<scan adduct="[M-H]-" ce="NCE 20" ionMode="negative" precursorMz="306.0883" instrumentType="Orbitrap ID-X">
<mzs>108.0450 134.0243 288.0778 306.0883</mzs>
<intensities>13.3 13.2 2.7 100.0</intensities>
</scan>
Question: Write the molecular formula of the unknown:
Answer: C17H13N3O3
Question: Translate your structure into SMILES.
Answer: O=C(Nc1ccccc1O)c1cccc(Oc2cnccn2)c1
